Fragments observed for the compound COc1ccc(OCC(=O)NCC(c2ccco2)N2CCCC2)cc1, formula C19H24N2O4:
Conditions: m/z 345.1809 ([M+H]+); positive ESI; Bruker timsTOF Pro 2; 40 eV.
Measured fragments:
m/z 77.0391 [14.7] "C6H5+"; 107.0498 [48.5] "C7H7O+"; 109.0650 [46.2] "C7H9O+"; 110.0621 [14.3] "C6H8NO+"; 122.0607 [100.0] "C7H8NO+"; 133.0531 [28.0] "C8H7NO+"; 137.0603 [86.7] "C8H9O2+"; 151.0637 [20.6] "C8H9NO2+".
Collision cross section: 186.8
